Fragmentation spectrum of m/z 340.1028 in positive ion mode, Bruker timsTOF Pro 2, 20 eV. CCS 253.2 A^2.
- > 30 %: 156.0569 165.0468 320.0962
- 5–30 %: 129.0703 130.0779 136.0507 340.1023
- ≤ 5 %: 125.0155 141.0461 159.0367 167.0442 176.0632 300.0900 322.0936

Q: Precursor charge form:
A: [M+H]+
Q: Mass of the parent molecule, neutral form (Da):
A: 339.0950
Q: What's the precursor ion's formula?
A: C16H17ClF2N3O+
Q: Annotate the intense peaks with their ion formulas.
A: 320.0962 C16H16ClFN3O+, 165.0468 C10H10Cl+, 156.0569 C6H7FN3O+
Q: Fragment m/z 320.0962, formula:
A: C16H16ClFN3O+
Q: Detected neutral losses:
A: FH (hydrogen fluoride) to 320.0962
Q: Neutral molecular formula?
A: C16H16ClF2N3O
Q: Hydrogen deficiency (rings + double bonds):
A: 9
Q: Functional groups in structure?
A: amide; benzene ring; pyrazole; aryl chloride
Q: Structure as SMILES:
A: Cn1cc(C(=O)NC2CC(c3ccccc3Cl)C2)c(C(F)F)n1
